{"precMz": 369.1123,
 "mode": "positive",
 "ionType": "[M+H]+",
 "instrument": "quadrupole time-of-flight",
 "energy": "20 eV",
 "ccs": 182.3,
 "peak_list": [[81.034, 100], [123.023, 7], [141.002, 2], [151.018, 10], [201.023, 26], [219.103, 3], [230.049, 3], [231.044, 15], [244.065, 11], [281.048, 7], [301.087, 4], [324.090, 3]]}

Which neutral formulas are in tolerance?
C16H20N2O6S (+2.2 ppm), C13H19ClF2N4O4 (-3.4 ppm), C10H20ClF3N4O5 (-6.5 ppm); 135 CHNOPSFCl formulas within 10 ppm
Composition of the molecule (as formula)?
C16H20N2O6S
Annotation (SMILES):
COc1cccc(OC)c1S(=O)(=O)N(C)CC(=O)NCc1ccco1
